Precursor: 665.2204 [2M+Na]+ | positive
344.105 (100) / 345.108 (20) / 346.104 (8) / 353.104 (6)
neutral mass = 321.1147
formula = C15H19N3O3S
instrument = Bruker timsTOF Pro 2
collision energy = 40 eV
ccs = 253.5
